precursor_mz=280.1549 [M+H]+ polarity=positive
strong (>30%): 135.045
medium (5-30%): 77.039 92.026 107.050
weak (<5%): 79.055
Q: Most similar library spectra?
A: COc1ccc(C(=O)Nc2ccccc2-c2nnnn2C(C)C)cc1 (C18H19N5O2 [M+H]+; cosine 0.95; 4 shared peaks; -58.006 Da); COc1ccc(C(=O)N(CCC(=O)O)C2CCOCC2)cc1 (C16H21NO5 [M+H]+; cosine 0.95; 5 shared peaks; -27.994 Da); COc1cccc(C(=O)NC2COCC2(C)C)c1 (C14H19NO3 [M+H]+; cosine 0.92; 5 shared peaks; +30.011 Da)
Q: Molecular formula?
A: C15H21NO4
Q: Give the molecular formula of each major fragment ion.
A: 135.045 C8H7O2+, 107.050 C7H7O+, 77.039 C6H5+
Q: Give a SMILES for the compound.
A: COc1ccc(C(=O)N(CC(=O)O)CC(C)(C)C)cc1
Q: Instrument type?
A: Bruker timsTOF Pro 2
Q: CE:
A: 40 eV
Q: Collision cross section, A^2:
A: 164.5
